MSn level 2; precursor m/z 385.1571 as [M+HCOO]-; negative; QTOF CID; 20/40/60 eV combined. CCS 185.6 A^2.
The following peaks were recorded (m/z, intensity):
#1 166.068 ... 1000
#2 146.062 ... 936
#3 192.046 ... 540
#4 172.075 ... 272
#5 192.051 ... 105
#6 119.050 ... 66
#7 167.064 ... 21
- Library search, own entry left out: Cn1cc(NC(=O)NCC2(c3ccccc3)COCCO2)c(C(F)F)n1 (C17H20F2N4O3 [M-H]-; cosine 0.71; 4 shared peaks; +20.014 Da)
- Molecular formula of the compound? C17H22F2N2O3
- Proposed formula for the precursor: C18H23F2N2O5-
- Which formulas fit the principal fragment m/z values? 166.068 C6H10F2NO2-; 146.062 C6H9FNO2-; 119.050 C8H7O-
- Identify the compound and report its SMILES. CCN1C(=O)COC(C(=O)NCCC(C)(F)F)C1c1ccccc1
